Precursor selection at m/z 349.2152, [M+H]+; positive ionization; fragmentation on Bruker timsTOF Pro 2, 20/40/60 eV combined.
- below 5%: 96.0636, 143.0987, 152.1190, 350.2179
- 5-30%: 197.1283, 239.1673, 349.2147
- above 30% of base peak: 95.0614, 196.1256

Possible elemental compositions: C19H29ClN4 (-0.4 ppm), C17H25FN6O (+1.5 ppm), C21H29FO3 (-6.2 ppm), C19H28N2O4 (+8.7 ppm), C17H30F2N2OS (+9.3 ppm); 29 CHNOPSFCl formulas within 10 ppm. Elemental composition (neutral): C17H25FN6O. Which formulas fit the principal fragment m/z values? 239.1673 C12H20FN4+, 196.1256 C10H15FN3+. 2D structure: CN(Cc1noc(C2CC2)n1)CC1CC(F)CN1Cc1ccnn1C.
